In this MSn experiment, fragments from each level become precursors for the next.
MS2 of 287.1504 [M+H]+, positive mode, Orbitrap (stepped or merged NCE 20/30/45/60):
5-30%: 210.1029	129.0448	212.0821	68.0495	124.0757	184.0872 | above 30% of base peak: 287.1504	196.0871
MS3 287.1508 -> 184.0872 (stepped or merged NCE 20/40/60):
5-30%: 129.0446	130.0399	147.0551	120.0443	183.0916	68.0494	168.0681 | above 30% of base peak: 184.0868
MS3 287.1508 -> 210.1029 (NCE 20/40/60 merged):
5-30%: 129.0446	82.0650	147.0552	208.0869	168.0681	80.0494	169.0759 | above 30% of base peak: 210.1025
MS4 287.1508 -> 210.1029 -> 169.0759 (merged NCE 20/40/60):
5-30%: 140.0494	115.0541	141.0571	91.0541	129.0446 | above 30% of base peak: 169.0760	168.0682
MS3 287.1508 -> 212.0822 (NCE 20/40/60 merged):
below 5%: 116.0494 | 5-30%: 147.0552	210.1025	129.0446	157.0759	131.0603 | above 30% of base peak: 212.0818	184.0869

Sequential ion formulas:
C15H19N4O2+ -(C4H9NO2)-> C11H10N3+
C15H19N4O2+ -(C2H7NO2)-> C13H12N3+ -(C2H3N)-> C11H9N2+
C15H19N4O2+ -(C3H9NO)-> C12H10N3O+
formula: C15H18N4O2
smiles: CNC(=O)CC1CN(c2ncc3ccccc3n2)CC1O
